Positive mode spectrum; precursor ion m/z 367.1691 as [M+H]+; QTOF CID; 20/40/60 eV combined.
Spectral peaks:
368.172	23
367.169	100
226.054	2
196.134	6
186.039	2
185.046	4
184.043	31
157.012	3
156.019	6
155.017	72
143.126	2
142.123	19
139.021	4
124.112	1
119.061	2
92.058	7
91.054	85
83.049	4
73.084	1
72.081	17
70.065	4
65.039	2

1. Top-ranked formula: C18H26N2O4S
2. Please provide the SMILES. Cc1ccc(S(=O)(=O)NCCC(=O)N(CC2CCOC2)C2CC2)cc1
